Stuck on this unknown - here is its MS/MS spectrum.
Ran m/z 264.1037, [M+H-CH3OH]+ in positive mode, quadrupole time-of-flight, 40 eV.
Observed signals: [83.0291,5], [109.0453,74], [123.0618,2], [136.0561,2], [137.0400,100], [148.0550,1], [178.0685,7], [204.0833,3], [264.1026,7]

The [M+H-CH3OH]+ assignment implies a neutral mass of 264.1037 + 31.0189 = 295.1226 Da.
Accurate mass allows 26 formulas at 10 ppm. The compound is C15H18FNO4 (+2.2 ppm, 7 rings plus double bonds).
Consistent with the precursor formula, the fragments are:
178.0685 C10H9FNO+, loss of C4H6O2
137.0400 C8H6FO+, loss of C6H9NO2
109.0453 C7H6F+, loss of C7H9NO3; fluorobenzyl
Possible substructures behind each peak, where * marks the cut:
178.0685 *CCN(*)C(=O)c1cc(F)ccc1C
137.0400 *C(=O)c1cc(F)ccc1C
109.0453 *c1cc(F)ccc1C
Formula C15H18FNO4 - structure COCC1(C(=O)O)CCCN1C(=O)c1cc(F)ccc1C.
